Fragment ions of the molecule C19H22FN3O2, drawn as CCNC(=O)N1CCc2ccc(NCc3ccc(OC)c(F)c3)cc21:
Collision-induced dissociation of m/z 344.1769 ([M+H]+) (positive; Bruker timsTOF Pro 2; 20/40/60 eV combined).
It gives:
139.056;100 = C8H8FO+
77.039;7 = C6H5+
133.077;5 = C8H9N2+
105.034;5 = C7H5O+
344.177;3 = C19H23FN3O2+
96.037;3 = C6H5F+
